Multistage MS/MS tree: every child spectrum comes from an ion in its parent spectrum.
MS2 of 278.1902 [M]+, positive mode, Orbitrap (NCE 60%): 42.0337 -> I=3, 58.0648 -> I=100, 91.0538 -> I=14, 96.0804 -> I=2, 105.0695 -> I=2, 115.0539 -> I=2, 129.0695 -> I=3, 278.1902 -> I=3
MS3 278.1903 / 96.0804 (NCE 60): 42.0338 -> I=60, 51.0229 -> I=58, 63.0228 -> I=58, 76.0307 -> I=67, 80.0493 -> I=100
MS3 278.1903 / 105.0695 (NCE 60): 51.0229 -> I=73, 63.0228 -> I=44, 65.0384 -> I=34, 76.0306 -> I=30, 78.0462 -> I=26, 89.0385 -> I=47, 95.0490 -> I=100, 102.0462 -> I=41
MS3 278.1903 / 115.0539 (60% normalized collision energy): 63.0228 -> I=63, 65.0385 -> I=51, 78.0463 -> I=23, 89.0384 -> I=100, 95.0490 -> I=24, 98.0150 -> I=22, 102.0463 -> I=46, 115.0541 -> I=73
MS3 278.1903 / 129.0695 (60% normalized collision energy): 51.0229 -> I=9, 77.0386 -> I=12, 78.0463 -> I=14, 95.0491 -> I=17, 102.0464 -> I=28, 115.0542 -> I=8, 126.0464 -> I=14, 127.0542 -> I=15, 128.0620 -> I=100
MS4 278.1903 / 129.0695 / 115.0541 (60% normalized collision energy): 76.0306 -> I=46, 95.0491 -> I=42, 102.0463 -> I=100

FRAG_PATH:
C20H24N+, minus C12H15N gives C8H9+
C20H24N+, minus C11H17N gives C9H7+
C20H24N+, minus C10H15N gives C10H9+, minus CH2 gives C9H7+
FORMULA: C20H24N+
CLASS: Diphenylmethanes
SMILES: C[N+]1(C)CCC(=C(c2ccccc2)c2ccccc2)CC1
NAME: Diphemanil
